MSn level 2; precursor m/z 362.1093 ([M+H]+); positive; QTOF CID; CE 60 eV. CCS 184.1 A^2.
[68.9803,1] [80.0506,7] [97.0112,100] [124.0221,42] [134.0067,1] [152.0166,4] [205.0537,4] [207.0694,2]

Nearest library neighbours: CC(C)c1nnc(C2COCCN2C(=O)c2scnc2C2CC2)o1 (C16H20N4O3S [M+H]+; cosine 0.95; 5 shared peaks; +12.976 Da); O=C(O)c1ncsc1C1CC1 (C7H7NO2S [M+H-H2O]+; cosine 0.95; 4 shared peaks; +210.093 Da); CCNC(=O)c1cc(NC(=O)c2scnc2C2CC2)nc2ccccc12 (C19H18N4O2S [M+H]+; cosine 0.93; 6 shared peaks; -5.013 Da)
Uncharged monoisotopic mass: 361.1016
Which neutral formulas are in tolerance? C13H23ClF2NO4P (-0.3 ppm), C18H20ClN3OS (+1.3 ppm), C21H13F2N3O (-1.8 ppm); 98 CHNOPSFCl formulas within 10 ppm
Formula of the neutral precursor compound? C18H20ClN3OS
The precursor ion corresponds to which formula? C18H21ClN3OS+
Annotate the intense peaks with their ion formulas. 205.0537 C11H10ClN2+, 152.0166 C7H6NOS+, 124.0221 C6H6NS+
Structure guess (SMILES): O=C(Nc1cc(Cl)ccc1N1CCCCC1)c1scnc1C1CC1
